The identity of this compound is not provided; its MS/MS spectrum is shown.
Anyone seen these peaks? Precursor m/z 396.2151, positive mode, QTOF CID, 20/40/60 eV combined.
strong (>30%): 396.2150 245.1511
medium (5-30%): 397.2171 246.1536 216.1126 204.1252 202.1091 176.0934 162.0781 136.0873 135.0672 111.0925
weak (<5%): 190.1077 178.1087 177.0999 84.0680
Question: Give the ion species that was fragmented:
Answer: [M+H]+
Question: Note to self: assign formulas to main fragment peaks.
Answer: 245.1511 C12H17N6+; 216.1126 C12H14N3O+; 202.1091 C10H12N5+; 176.0934 C8H10N5+; 162.0781 C7H8N5+; 136.0873 C7H10N3+; 135.0672 C6H7N4+; 111.0925 C6H11N2+
Question: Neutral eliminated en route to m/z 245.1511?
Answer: C8H9NO2
Question: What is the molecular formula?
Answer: C20H25N7O2
Question: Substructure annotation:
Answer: amide; methoxy; tertiary amine; aniline nitrogen; benzene ring; piperazine
Question: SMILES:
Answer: c1cccc(OC)c1NC(=O)C(C)N1CCN(c2ccc3nnc(C)n3n2)CC1
